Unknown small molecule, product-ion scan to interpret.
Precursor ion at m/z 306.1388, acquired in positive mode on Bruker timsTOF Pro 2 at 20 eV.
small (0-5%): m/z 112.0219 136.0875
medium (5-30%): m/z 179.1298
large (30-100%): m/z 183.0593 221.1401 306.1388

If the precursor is [M+H]+, then M = 306.1388 - 1.0073 = 305.1315 Da.
formula_candidates=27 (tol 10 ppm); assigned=C14H19N5OS; error=+1.6 ppm; rdbe=8
Peak-by-peak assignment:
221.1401 C11H17N4O+, loss of C3H3NS
183.0593 C8H11N2OS+, loss of C6H9N3
179.1298 C9H15N4+, loss of C5H5NOS
136.0875 C7H10N3+, loss of C7H10N2OS
112.0219 C5H6NS+, loss of C9H14N4O
Likely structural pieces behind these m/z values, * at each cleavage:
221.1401 *C1CN(Cc2nnc(C)n2C2CC2)CCO1
183.0593 *CN1CCOC(c2nccs2)C1
136.0875 *Cc1nnc(C)n1C1CC1
112.0219 *CC(*)c1nccs1
We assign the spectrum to 4-[(4-cyclopropyl-5-methyl-4H-1,2,4-triazol-3-yl)methyl]-2-(1,3-thiazol-2-yl)morpholine, formula C14H19N5OS, SMILES Cc1nnc(CN2CCOC(c3nccs3)C2)n1C1CC1.
